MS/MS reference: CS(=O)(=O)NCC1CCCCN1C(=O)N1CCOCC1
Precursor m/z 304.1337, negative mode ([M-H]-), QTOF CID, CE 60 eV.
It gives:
Abundant, >30%	78.976, 93.997
Less abundant, 5-30%	63.963, 91.981, 191.085
Low abundance, <5%	64.972
CCS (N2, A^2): 170.3
